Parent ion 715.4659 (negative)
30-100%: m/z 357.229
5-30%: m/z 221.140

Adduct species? [2M-H]-
Provide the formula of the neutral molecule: C20H30N4O2
SMILES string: Cc1c[nH]nc1C(=O)NCC1CN(C(=O)C2CC3CCC2CC3)CC1C
Name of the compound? N-[(1-{bicyclo[2.2.2]octane-2-carbonyl}-4-methylpyrrolidin-3-yl)methyl]-4-methyl-1H-pyrazole-3-carboxamide
MS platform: Bruker timsTOF Pro 2
Which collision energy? 60 eV
CCS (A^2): 272.3
